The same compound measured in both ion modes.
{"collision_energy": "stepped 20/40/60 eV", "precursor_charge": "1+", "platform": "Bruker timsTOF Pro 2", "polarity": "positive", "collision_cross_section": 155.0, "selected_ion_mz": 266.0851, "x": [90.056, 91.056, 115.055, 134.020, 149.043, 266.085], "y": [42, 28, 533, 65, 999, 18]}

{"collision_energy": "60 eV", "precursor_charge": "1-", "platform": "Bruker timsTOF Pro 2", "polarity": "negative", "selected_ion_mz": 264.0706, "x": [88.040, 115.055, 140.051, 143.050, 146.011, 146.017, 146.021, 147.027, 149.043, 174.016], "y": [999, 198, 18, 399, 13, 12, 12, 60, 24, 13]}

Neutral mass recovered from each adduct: 265.0778 from 266.0851 as [M+H]+; 265.0779 from 264.0706 as [M-H]-.
- Proposed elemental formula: C13H15NO3S
- Which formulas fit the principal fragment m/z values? from the [M-H]- precursor, 147.027 C9H7S-; 143.050 C10H7O-; 115.055 C9H7-; 88.040 C3H6NO2-
- Predicted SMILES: CC(NC(=O)C1SCCc2ccccc21)C(=O)O
- Name: 2-[(3,4-dihydro-1H-2-benzothiopyran-1-yl)formamido]propanoic acid
